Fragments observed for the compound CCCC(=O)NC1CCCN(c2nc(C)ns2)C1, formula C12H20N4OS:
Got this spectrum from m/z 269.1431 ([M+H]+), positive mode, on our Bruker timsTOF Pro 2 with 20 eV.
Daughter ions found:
269.1439:100 199.1018:64 182.0751:44 200.1011:6 169.1343:2 154.1234:2
